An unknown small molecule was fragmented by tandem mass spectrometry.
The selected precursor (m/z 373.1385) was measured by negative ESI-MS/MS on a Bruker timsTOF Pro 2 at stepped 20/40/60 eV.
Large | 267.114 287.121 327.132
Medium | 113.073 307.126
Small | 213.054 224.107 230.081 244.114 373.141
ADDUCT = [M+HCOO]-
NEUTRAL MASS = 328.1399
PRECURSOR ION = C17H20F3N2O4-
FRAGMENTS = 327.132 C16H18F3N2O2-; 267.114 C16H15N2O2-; 113.073 C5H9N2O-
NEUTRAL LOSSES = CH2O2 (formic acid from the adduct) to 327.132
FORMULA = C16H19F3N2O2
RDBE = 7
GROUPS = amide, benzene ring, pyrrolidine, trifluoromethyl
SMILES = CC(Cc1ccc(C(F)(F)F)cc1)C(=O)N1CCC(C(N)=O)C1
